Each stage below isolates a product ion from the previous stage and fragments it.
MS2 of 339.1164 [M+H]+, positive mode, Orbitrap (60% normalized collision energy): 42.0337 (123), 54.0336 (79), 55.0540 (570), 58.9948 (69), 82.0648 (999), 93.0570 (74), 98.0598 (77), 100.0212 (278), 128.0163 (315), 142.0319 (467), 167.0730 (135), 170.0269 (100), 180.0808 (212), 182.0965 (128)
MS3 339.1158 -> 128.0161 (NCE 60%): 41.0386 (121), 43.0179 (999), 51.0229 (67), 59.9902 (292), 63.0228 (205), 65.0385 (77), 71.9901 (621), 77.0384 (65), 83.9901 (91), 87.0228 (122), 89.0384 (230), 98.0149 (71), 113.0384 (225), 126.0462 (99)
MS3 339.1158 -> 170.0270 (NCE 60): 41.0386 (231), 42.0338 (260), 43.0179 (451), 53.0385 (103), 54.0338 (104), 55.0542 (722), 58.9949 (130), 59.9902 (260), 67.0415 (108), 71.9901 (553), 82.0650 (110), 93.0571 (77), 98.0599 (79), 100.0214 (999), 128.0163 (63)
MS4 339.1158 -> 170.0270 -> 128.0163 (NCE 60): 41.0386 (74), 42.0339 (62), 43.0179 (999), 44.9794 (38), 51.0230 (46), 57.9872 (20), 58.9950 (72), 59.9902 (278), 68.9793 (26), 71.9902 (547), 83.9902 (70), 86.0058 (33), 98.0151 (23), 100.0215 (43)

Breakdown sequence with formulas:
C19H19N2O2S+ -(C14H13NO)-> C5H6NOS+
C19H19N2O2S+ -(C12H11N)-> C7H8NO2S+ -(C2H2O)-> C5H6NOS+
{"formula": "C19H18N2O2S", "smiles": "n1c(SCC(=O)N(c2ccccc2)c2ccccc2)oc(C)c1C"}
